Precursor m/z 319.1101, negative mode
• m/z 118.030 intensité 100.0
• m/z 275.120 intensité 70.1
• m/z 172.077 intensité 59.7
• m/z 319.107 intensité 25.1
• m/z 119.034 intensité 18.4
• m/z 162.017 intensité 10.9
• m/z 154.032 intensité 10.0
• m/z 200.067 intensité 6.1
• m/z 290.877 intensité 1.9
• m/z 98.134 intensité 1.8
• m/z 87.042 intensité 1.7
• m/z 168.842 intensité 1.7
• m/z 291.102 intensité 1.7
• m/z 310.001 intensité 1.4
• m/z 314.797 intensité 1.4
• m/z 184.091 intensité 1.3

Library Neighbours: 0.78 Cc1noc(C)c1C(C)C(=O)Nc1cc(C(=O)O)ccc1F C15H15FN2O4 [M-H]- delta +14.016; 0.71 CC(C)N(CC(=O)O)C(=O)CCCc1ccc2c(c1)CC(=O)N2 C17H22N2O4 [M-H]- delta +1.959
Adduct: [M-H]-
Neutral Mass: 320.1172
Formula: C16H17FN2O4
Fragments: 275.120 C15H16FN2O2-, 162.017 C8H4NO3-, 118.030 C7H4NO-
Smiles: CCc1noc(CC)c1CC(=O)Nc1cc(C(=O)O)ccc1F
Instrument: Bruker timsTOF Pro 2
Collision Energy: 20/40/60 eV combined
Ccs: 182.9
